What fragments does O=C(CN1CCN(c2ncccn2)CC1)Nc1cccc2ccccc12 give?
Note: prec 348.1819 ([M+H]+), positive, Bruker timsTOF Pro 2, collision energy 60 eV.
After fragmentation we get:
[78.0340] 6 "C5H4N+"
[79.0292] 21 "C4H3N2+"
[80.0497] 10 "C5H6N+"
[82.0655] 8 "C5H8N+"
[95.0607] 11 "C5H7N2+"
[96.0564] 10 "C4H6N3+"
[106.0404] 8 "C5H4N3+"
[108.0562] 5 "C5H6N3+"
[119.0608] 3 "C7H7N2+"
[120.0562] 11 "C6H6N3+"
[122.0718] 61 "C6H8N3+"
[133.0640] 13
[134.0713] 8 "C7H8N3+"
[146.0718] 7 "C8H8N3+"
[148.0877] 100 "C8H10N3+"
[162.0911] 10
